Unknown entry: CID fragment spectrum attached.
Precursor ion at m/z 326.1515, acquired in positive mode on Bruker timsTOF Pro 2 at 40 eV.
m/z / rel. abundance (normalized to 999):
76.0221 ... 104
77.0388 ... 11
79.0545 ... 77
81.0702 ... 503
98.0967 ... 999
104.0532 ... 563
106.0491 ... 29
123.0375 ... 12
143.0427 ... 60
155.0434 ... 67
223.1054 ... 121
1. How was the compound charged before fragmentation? [M+H]+
2. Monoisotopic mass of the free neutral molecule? 325.1436
3. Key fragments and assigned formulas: 223.1054 C9H14F3N2O+, 155.0434 C4H6F3N2O+, 143.0427 C3H6F3N2O+, 104.0532 C4H10NS+, 98.0967 C6H12N+, 81.0702 C6H9+, 79.0545 C6H7+, 76.0221 C2H6NS+
4. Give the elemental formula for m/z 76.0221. C2H6NS+
5. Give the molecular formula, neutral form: C13H22F3N3OS
6. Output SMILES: O=C(NCC(F)(F)F)NCC1(N2CCSCC2)CCCC1
7. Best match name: 1-{[1-(thiomorpholin-4-yl)cyclopentyl]methyl}-3-(2,2,2-trifluoroethyl)urea
